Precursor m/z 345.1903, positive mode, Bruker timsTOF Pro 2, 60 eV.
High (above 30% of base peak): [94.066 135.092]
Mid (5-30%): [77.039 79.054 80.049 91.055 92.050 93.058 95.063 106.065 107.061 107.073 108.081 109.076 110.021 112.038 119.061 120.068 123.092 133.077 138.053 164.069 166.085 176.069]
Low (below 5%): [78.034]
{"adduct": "[M+H]+", "formula": "C16H23F3N4O", "smiles": "Cn1nc(C2CC2)cc1CNC(=O)C1CCN(CC(F)(F)F)CC1"}
